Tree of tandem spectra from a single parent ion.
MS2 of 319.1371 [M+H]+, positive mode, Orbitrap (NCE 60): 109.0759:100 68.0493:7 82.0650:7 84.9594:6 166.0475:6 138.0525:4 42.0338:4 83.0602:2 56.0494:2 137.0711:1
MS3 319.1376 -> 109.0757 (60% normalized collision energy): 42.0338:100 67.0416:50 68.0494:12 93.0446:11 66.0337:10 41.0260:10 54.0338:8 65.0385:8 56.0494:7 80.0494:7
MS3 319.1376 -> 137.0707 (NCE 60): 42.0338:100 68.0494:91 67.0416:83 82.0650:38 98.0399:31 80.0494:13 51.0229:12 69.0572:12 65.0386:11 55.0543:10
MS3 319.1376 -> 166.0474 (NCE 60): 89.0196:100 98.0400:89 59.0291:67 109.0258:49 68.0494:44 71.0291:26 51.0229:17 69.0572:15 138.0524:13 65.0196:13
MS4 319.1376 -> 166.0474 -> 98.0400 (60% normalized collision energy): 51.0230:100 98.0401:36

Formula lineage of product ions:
C13H18F3N4O2+ -(C7H9F3N2O2)-> C6H9N2+
C13H18F3N4O2+ -(C6H9F3N2O)-> C7H9N2O+
C13H18F3N4O2+ -(C7H11N3O)-> C6H7F3NO+
1. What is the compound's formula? C13H17F3N4O2
2. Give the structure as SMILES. CC(C(=O)N1CC(C(N)=O)C(C(F)(F)F)C1)c1cnn(C)c1
